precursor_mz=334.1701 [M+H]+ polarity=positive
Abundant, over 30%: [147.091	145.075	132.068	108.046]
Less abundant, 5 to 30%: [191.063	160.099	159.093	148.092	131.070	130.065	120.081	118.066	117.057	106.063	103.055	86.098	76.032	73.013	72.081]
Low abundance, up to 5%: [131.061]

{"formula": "C16H23N5OS", "fragments": "103.055 C8H7+; 86.098 C5H12N+; 72.081 C4H10N+", "smiles": "CCN(CC)C(=O)CSCc1nnnn1-c1c(C)cccc1C", "instrument": "Bruker timsTOF Pro 2", "collision_energy": "60 eV", "ccs": "179.4"}
